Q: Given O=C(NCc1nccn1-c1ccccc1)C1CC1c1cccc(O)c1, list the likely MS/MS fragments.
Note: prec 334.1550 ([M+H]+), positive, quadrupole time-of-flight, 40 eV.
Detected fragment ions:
103.0548 | 38; 105.0706 | 135; 115.0549 | 51; 130.0657 | 85; 133.0654 | 301; 143.0498 | 55; 145.0766 | 25; 156.0689 | 58; 157.0769 | 999; 161.0603 | 39
CCS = 189.0
